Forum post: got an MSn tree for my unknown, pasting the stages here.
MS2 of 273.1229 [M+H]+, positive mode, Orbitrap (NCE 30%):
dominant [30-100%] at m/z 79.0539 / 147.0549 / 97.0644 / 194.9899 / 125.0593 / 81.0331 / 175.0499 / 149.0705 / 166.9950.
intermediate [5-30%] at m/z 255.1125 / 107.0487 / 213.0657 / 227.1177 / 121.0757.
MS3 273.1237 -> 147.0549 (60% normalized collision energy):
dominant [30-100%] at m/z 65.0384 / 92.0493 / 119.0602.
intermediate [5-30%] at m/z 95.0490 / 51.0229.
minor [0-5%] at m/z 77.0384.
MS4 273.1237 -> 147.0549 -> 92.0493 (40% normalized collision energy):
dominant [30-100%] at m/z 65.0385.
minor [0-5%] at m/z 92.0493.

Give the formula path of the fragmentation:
C15H17N2O3+ -(C7H10O2)-> C8H7N2O+ -(C2HNO)-> C6H6N+
{"formula": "C15H16N2O3", "smiles": "O=C1CN(C(=O)C2CC3CCC2O3)c2ccccc2N1"}
